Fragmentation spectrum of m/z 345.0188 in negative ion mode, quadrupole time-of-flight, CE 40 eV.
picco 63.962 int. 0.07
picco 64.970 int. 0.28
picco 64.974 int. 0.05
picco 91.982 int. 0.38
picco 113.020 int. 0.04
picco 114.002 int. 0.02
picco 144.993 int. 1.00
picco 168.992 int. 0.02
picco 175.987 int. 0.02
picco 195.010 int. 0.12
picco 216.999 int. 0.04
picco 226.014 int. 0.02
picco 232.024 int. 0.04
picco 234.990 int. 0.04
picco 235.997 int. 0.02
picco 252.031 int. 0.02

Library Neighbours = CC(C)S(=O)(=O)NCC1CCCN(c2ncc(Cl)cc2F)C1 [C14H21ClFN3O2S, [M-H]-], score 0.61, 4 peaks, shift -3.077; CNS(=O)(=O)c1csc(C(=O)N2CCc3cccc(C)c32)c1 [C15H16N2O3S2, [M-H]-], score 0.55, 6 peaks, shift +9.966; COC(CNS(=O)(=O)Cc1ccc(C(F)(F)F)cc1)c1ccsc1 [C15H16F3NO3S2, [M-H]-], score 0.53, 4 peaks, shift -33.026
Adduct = [M-H]-
Formula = C13H12F2N2O3S2
Precursor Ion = C13H11F2N2O3S2-
Rdbe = 8
Smiles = c1(S(=O)(=O)NC)csc(C(=O)N(C)c2ccc(F)c(F)c2)c1
